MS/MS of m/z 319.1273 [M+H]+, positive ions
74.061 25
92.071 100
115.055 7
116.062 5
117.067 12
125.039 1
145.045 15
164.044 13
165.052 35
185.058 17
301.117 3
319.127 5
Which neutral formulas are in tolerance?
C16H21ClF2O2 (+0.7 ppm), C14H17F3N2O3 (+2.8 ppm), C16H24ClFOS (-6.3 ppm), C9H18N8O3S (-7.0 ppm); 57 CHNOPSFCl formulas within 10 ppm
Suggest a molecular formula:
C14H17F3N2O3
Fragment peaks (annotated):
185.058 C10H8F3+; 92.071 C3H10NO2+; 74.061 C3H8NO+
Structure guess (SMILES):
O=C(NC(CO)CO)NC1(C(F)(F)F)CCc2ccccc21
Compound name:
3-(1,3-dihydroxypropan-2-yl)-1-[1-(trifluoromethyl)-2,3-dihydro-1H-inden-1-yl]urea
Instrument:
Bruker timsTOF Pro 2
Energy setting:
stepped 20/40/60 eV
CCS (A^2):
162.6
